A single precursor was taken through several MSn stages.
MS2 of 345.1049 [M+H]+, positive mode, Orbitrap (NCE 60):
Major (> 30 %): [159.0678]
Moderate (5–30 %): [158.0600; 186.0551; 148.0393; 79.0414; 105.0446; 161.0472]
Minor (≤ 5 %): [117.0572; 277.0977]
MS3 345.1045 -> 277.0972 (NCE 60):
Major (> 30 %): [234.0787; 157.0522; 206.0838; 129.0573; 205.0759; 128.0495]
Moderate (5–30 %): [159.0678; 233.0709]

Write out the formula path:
C18H15F2N2O3+ -(CH2F2O)-> C17H13N2O2+
{"formula": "C18H14F2N2O3", "smiles": "COc1ccc2nccc(C(=O)Nc3cccc(OC(F)F)c3)c2c1"}
